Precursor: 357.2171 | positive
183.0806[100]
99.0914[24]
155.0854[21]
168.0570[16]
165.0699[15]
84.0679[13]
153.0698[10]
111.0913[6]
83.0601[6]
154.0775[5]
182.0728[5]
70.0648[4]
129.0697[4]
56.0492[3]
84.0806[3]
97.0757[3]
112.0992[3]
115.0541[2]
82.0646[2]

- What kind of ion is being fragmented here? [M+H]+
- Calculate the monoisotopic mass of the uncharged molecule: 356.2100
- Formula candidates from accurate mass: C21H28N2O3 (-0.5 ppm), C11H26F2N8O3 (+0.6 ppm), C12H30FN6O3P (-0.8 ppm), C18H32ClF3O (+1.3 ppm), C14H34ClN4O2P (-2.7 ppm); 18 CHNOPSFCl formulas within 5 ppm
- Formula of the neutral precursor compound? C21H28N2O3
- Which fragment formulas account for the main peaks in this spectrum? 183.0806 C13H11O+; 168.0570 C12H8O+; 165.0699 C13H9+; 155.0854 C12H11+; 99.0914 C5H11N2+
- Class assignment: Benzenoids > Benzene and substituted derivatives > Diphenylethers
- What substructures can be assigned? alcohol; tertiary amine; benzene ring; piperazine
- Resolved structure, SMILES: c1ccc(Oc2ccccc2)cc1CN1CCN(CCOCCO)CC1
- Instrument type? Orbitrap ID-X
- Which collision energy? 60% (normalized)
